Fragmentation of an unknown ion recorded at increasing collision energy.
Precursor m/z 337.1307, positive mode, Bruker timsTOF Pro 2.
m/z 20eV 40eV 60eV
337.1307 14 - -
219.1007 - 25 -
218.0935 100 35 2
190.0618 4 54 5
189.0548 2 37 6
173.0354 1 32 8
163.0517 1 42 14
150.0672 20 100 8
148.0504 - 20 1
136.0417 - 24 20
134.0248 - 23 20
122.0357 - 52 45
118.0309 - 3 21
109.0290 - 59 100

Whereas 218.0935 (C11H12N3O2+) is the most intense fragment under gentle conditions, 109.0290 (C6H5O2+) prevails under harsh ones.
ADDUCT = [M+H]+
FORMULA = C18H16N4O3
SMILES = CCn1cc(NC(=O)c2occc2COc2cccc(C#N)c2)cn1
